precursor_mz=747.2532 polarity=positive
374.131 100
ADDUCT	[2M+H]+
NEUTRAL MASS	373.1227
FORMULA	C22H16FN3O2
INSTRUMENT	Bruker timsTOF Pro 2
COLLISION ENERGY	20 eV
CCS	260.7
